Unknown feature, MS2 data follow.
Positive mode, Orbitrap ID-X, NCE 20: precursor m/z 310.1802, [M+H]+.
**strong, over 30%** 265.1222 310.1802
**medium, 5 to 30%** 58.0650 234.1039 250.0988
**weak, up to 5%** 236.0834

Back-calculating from [M+H]+, 310.1802 - 1.0073 yields a neutral mass of 309.1729 Da.
5 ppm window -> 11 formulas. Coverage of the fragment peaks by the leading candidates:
C20H23NO2 +0.1 ppm, 100%
C11H25FN5O2P -0.2 ppm, 99%
C12H25ClFN5O -0.8 ppm, 96%
C10H21F2N7O2 +1.4 ppm, 100%
C12H27N3O4S +2.3 ppm, 96%
Equal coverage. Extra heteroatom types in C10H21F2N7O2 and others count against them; C20H23NO2 stands (+0.1 ppm, RDBE 10).
MS2 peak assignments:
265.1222 C18H17O2+, loss of dimethylamine or ethylamine (C2H7N)
250.0988 C17H14O2+, loss of C3H10N
234.1039 C17H14O+, loss of C3H10NO
58.0650 C3H8N+, loss of C17H16O2; dimethyliminium
Cleavage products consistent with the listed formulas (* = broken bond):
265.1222 *CCc1cc(OC)c(OC)c2c1ccc1ccccc12
250.0988 *Cc1cc(OC)c(OC)c2c1ccc1ccccc12
58.0650 *CN(C)C
NP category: Alkaloids / Tyrosine alkaloids / Aporphine alkaloids
Where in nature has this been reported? Annona muricata, Fissistigma glaucescens and 1 more
On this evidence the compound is Atherosperminine (C20H23NO2), SMILES COc1cc(CCN(C)C)c2ccc3ccccc3c2c1OC.
